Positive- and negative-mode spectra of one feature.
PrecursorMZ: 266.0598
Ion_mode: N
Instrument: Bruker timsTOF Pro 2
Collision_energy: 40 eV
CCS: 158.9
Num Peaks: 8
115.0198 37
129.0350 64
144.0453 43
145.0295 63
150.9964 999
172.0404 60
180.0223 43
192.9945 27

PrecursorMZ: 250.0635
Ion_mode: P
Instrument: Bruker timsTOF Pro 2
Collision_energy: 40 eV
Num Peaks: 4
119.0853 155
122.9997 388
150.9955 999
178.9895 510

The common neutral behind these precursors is 267.0671 from 266.0598 as [M-H]-; 267.0668 from 250.0635 as [M+H-H2O]+.
So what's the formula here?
C13H14ClNO3
Major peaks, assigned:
from the [M+H-H2O]+ precursor, 178.9895 C9H4ClO2+; 150.9955 C8H4ClO+; 122.9997 C7H4Cl+
Best-matching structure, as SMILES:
CC(C)(O)CNC(=O)c1ccc(Cl)c2occc12
Q: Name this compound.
7-chloro-N-(2-hydroxy-2-methylpropyl)-1-benzofuran-4-carboxamide
